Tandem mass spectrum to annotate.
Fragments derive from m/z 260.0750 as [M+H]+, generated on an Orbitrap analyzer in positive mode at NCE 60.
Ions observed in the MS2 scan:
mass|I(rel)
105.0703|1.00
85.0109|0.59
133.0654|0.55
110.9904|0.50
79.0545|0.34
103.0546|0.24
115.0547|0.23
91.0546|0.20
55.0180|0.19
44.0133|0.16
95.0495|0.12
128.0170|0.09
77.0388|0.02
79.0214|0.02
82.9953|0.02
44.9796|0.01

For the [M+H]+ case the neutral comes to 260.0750 - 1.0073 = 259.0677 Da.
11 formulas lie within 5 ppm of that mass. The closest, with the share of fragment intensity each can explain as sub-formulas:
C11H14FNO3S -0.5 ppm, 100%
C9H8F3N5O -1.4 ppm, 71%
C6H15ClFN5OS +2.8 ppm, 75%
C12H7F2N5 +3.0 ppm, 48%
C14H13NO2S +4.0 ppm, 100%
Tied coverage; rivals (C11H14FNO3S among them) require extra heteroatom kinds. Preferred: C14H13NO2S, +4.0 ppm, RDBE 9.
Interpreting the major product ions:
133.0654 C9H9O+, loss of C5H5NOS
115.0547 C9H7+, loss of C5H7NO2S
110.9904 C5H3OS+, loss of C9H11NO
105.0703 C8H9+, loss of C6H5NO2S
103.0546 C8H7+, loss of C6H7NO2S
91.0546 C7H7+, loss of C7H7NO2S; benzyl/tropylium
85.0109 C4H5S+, loss of C10H9NO2
79.0545 C6H7+, loss of C8H7NO2S
55.0180 C3H3O+, loss of C11H11NOS
Here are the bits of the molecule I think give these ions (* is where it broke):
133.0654 *C1c2ccccc2CC1O
115.0547 *C1Cc2ccccc2C1*
110.9904 *C(=O)c1ccsc1
91.0546 *Cc1ccccc1*
All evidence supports C14H13NO2S with the connectivity O=C(NC1c2ccccc2CC1O)c1ccsc1.
